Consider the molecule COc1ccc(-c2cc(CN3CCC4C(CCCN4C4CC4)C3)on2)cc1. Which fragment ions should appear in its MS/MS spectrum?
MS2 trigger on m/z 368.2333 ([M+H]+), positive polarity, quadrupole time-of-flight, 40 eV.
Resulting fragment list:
Peak,m/z,intensity,Annotation
1,188.071,22.6,C11H10NO2+
2,160.076,100.0,C10H10NO+
3,150.128,14.7,C10H16N+
4,138.128,18.3,C9H16N+
5,136.113,8.8,C9H14N+
6,112.112,23.2,C7H14N+
7,110.097,13.0,C7H12N+
CCS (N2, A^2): 203.7
